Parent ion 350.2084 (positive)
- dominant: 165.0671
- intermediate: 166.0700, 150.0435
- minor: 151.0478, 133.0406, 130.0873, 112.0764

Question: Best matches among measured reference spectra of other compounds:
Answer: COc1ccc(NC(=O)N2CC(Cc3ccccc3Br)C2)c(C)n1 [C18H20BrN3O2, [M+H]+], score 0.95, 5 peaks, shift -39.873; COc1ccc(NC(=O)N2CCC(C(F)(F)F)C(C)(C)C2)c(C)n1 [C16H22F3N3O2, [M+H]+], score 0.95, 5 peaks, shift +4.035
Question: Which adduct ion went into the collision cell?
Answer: [M+H]+
Question: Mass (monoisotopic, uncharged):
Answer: 349.2002
Question: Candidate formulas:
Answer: C18H27N3O4 (+2.8 ppm), C13H27F4N3O3 (+6.5 ppm), C23H27NO2 (-8.8 ppm); 29 CHNOPSFCl formulas within 10 ppm
Question: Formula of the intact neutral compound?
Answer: C18H27N3O4
Question: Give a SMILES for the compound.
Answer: COc1ccc(NC(=O)N2CCC(C(=O)OC(C)(C)C)CC2)c(C)n1
Question: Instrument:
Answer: Bruker timsTOF Pro 2
Question: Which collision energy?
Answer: 40 eV
